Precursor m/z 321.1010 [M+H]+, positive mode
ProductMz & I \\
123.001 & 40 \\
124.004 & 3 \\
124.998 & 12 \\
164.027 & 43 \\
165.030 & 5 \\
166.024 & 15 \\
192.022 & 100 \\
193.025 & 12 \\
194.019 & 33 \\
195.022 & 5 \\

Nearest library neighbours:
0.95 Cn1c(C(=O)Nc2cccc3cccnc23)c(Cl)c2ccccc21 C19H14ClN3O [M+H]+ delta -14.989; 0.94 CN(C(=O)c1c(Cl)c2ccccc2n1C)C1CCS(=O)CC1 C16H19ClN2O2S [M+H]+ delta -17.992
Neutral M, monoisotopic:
320.0928
Possible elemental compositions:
C16H17ClN2O3 (+3.0 ppm), C14H14ClFN6 (-4.8 ppm), C11H23ClF2N2S2 (-6.9 ppm), C16H20Cl2F2 (+8.5 ppm); 75 CHNOPSFCl formulas within 10 ppm
Formula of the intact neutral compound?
C16H17ClN2O3
Which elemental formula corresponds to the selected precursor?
C16H18ClN2O3+
Candidate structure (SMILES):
COC(=O)C(NC(=O)c1c(Cl)c2ccccc2n1C)C1CC1
MS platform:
Bruker timsTOF Pro 2
Energy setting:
40 eV
Collision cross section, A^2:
169.1
